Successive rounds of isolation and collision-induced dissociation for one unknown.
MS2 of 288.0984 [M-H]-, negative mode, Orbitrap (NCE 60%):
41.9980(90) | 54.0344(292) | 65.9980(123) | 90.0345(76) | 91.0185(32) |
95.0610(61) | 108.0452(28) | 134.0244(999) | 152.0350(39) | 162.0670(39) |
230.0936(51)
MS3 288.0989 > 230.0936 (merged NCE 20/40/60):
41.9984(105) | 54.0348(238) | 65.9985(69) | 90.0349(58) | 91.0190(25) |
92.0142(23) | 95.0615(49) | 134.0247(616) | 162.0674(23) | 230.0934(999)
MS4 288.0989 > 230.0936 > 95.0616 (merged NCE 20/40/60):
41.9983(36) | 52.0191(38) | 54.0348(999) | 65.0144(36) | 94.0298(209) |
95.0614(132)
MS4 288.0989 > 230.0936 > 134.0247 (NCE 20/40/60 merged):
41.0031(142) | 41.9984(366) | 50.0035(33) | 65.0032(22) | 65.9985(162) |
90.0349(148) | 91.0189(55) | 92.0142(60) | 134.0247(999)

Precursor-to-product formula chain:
C14H14N3O4- -(C2H2O2)-> C12H12N3O2- -(C7H5NO2)-> C5H7N2-
C14H14N3O4- -(C2H2O2)-> C12H12N3O2- -(C5H8N2)-> C7H4NO2-
{"formula": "C14H15N3O4", "smiles": "C(=O)(Nc1cccc(OCC(=O)O)c1)c1cc(C)nn1C", "name": "2-[3-(1,3-dimethyl-1H-pyrazole-5-amido)phenoxy]acetic acid"}
